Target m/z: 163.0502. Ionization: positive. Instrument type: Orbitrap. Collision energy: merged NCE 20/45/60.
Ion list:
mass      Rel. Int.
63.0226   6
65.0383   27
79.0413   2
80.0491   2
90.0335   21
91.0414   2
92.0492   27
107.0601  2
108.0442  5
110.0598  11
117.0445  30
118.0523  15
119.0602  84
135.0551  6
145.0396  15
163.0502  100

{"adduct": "[M+H]+", "candidate_formulas": "C8H6N2O2 (0.0 ppm)", "formula": "C8H6N2O2", "fragments": "119.0602 C7H7N2+, 118.0523 C7H6N2+, 117.0445 C7H5N2+", "neutral_losses": "CO2 (carbon dioxide) to 119.0602; CH2O2 (formic acid (or H2O + CO)) to 117.0445", "name": "1H-Pyrrolo[2,3-b]pyridine-3-carboxylic acid", "smiles": "C(=O)(O)c1c[nH]c2ncccc12"}
